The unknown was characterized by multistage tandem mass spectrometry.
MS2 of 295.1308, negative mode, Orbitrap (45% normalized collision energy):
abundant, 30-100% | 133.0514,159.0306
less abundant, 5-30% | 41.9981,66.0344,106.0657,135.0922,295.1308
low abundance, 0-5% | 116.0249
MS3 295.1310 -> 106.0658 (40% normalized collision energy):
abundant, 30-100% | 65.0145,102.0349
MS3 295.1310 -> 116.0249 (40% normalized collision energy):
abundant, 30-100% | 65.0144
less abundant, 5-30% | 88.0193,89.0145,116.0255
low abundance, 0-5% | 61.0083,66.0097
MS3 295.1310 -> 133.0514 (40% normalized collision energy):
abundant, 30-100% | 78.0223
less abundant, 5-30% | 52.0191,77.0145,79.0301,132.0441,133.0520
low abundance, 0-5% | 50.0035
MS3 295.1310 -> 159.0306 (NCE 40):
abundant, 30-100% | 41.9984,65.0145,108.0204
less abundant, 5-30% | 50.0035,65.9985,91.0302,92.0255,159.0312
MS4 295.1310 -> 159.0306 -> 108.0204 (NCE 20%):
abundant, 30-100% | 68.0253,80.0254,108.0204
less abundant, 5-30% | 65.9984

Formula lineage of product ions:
C15H15N6O- -(C8H7N5O)-> C7H8N-
C15H15N6O- -(C9H13N3O)-> C6H2N3-
C15H15N6O- -(C9H10N2O)-> C6H5N4-
C15H15N6O- -(C8H12N2)-> C7H3N4O- -(C3HN)-> C4H2N3O-
{"adduct": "[M-H]-", "formula": "C15H16N6O", "smiles": "Cn1nc2c(c1C(=O)Nc1ccc3ncnn3c1)CCCC2"}
